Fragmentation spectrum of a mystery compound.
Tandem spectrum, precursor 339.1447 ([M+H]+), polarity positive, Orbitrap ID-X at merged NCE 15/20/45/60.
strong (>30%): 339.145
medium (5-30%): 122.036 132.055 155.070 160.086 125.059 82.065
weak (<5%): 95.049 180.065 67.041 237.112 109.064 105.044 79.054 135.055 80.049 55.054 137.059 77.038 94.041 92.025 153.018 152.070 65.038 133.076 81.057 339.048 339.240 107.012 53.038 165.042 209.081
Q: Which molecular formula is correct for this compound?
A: C18H18N4O3
Q: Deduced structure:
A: COc1cc(NC(=O)c2ccc3nc(C4CC4)cn3n2)cc(OC)c1
